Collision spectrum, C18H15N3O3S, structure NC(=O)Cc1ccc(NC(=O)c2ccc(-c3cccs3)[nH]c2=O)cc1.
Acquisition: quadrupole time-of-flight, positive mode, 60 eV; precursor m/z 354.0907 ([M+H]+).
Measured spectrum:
# S (over 30%)
121.011,204.011,148.022
# M (5 to 30%)
104.050,133.010,120.008,176.016,110.990
CCS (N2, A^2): 181.1
